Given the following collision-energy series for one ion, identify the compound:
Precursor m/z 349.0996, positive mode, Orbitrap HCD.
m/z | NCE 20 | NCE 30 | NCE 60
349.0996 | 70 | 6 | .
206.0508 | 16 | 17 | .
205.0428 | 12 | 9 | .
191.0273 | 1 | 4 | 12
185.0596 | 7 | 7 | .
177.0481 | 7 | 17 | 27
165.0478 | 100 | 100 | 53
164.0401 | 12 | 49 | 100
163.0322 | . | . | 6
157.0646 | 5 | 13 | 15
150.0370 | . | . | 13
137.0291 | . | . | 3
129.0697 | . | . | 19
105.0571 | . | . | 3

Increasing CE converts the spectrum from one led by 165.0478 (C8H9N2S+) to one led by 164.0401 (C8H8N2S+).
Q: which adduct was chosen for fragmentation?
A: [M+H]+
Q: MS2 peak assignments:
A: 206.0508 C10H10N2OS+, 205.0428 C10H9N2OS+, 191.0273 C9H7N2OS+, 177.0481 C9H9N2S+, 165.0478 C8H9N2S+, 164.0401 C8H8N2S+, 157.0646 C11H9O+, 150.0370 C8H8NS+
Q: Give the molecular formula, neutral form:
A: C20H16N2O2S
Q: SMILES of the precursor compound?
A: Cc1ccc2nc(NC(=O)COc3cccc4ccccc34)sc2c1
